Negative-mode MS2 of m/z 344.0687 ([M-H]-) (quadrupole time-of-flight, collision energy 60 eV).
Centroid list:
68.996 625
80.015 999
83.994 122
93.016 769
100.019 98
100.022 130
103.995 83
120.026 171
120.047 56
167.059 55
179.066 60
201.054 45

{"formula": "C14H14F3N3O2S", "smiles": "O=C(CS(=O)Cc1ccc(-n2cccn2)cc1)NCC(F)(F)F"}
